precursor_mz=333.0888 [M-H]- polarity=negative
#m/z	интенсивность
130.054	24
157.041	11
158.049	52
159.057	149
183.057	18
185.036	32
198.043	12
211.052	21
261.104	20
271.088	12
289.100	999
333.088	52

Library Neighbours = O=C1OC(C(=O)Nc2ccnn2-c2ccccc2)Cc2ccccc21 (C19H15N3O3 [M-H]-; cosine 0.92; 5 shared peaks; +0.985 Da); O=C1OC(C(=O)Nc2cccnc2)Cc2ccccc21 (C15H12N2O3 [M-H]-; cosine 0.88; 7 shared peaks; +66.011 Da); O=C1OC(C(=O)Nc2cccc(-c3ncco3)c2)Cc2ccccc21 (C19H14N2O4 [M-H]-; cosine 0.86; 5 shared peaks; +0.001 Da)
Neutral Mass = 334.0954
Formula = C19H14N2O4
Smiles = n1coc(-c2cccc(NC(=O)C3Cc4ccccc4C(=O)O3)c2)c1
Name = N-[3-(1,3-oxazol-5-yl)phenyl]-1-oxo-3,4-dihydro-1H-2-benzopyran-3-carboxamide
Instrument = Bruker timsTOF Pro 2
Collision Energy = 20/40/60 eV combined
Ccs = 179.6
